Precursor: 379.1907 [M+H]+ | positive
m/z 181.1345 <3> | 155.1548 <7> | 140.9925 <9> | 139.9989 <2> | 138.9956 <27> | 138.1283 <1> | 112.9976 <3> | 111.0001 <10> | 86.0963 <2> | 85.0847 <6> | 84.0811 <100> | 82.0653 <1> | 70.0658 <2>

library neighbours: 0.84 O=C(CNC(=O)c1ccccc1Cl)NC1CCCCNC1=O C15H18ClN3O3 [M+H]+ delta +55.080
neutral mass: 378.1823
formula: C19H27ClN4O2
fragments: 155.1548 C9H19N2+; 138.9956 C7H4ClO+; 111.0001 C6H4Cl+; 84.0811 C5H10N+
diagnostic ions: 70.0658 = pyrrolinium (proline/pyrrolidine immonium)
smiles: O=C(NCCNC(=O)N1CCC(CN2CCCC2)C1)c1ccc(Cl)cc1
name: 4-chloro-N-[2-({3-[(pyrrolidin-1-yl)methyl]pyrrolidine-1-carbonyl}amino)ethyl]benzamide
instrument: Bruker timsTOF Pro 2
collision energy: 60 eV
ccs: 189.0
